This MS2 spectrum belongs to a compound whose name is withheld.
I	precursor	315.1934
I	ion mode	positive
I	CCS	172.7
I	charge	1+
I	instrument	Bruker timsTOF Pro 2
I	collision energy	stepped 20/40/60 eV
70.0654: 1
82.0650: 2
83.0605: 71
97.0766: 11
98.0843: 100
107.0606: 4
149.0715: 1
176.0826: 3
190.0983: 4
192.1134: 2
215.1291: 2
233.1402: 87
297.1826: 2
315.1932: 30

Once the [M+H]+ adduct is accounted for, M = 315.1934 - 1.0073 = 314.1861 Da.
Of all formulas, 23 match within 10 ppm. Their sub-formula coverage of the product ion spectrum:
C16H22N6O +2.0 ppm, 100%
C16H30N2S2 +3.4 ppm, 95%
C9H27N6O4P +9.5 ppm, 67%
Note: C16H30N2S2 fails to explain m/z 190.0983, but C16H22N6O accounts for it as C10H12N3O+.
Given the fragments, C16H22N6O is the most plausible formula (+2.0 ppm; RDBE 9).
The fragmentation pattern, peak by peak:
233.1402 C12H17N4O+, loss of C4H6N2
190.0983 C10H12N3O+, loss of C6H11N3
107.0606 C6H7N2+, loss of C10H16N4O
98.0843 C5H10N2+, loss of C11H13N4O
97.0766 C5H9N2+, loss of C11H14N4O
83.0605 C4H7N2+, loss of C12H16N4O
ID: Cc1cc(C(=O)N2CCN(C)C(c3nccn3C)C2)nc(C)n1  FORMULA: C16H22N6O
